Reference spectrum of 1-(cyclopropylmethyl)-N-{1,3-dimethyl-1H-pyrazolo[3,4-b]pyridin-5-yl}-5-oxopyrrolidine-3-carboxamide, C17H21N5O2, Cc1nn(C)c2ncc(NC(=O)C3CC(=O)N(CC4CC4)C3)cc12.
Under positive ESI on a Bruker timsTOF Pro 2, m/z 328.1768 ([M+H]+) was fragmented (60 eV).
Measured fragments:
84.082 16 C5H10N+
93.046 16 C5H5N2+
119.061 12 C7H7N2+
122.072 17
134.071 24 C7H8N3+
146.072 25 C8H8N3+
148.052 18
148.075 13
161.083 37 C8H9N4+
162.091 36
163.098 47 C8H11N4+
164.082 11
175.098 16 C9H11N4+
189.078 55 C9H9N4O+
217.109 100 C11H13N4O+
257.103 8 C13H13N4O2+
Collision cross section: 183.9
